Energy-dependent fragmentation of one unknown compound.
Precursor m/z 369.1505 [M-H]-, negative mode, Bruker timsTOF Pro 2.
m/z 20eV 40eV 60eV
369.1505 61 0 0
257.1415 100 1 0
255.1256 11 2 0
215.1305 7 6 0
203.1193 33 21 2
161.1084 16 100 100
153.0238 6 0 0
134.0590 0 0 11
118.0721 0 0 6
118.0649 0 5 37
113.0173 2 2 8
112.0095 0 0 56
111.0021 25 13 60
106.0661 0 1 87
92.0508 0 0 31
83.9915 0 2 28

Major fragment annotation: 203.1193 C12H15N2O-, 161.1084 C10H13N2-, 118.0649 C8H8N-, 106.0661 C7H8N-, 92.0508 C6H6N-
Predicted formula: C18H22N6OS
Any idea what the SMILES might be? Cc1cn2nc(NCCC(=O)N3CCN(c4ccccc4)CC3)sc2n1
